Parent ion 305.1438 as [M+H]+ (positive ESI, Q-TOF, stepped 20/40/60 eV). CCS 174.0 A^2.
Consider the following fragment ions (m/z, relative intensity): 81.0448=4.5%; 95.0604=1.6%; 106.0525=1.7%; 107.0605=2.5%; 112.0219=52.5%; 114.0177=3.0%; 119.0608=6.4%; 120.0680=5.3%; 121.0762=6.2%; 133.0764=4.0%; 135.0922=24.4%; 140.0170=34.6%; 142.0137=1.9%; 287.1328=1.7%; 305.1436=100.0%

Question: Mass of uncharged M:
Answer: 304.1358
Question: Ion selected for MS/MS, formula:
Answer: C15H21N4OS+
Question: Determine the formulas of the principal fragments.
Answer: 140.0170 C6H6NOS+; 135.0922 C8H11N2+; 112.0219 C5H6NS+
Question: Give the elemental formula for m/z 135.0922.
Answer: C8H11N2+
Question: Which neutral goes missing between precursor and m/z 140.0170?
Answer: C9H15N3
Question: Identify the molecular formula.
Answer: C15H20N4OS
Question: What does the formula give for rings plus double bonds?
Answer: 8
Question: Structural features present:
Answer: amide; imidazole; thiazole
Question: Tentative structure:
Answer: CCc1ncc(C(=O)N(C)CC2CCc3nccn3C2)s1
